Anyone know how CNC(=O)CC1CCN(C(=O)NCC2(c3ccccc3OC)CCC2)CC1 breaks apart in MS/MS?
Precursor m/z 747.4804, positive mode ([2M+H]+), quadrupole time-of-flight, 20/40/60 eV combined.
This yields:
above 30% of base peak: 374.244. 5-30%: 126.092 / 157.134 / 183.113.
Ion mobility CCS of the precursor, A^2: 269.8
